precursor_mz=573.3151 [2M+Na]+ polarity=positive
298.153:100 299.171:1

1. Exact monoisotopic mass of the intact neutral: 275.1634
2. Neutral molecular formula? C15H21N3O2
3. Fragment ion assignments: 298.153 C15H21N3NaO2+
4. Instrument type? Bruker timsTOF Pro 2
5. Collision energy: 40 eV
6. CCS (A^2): 238.3
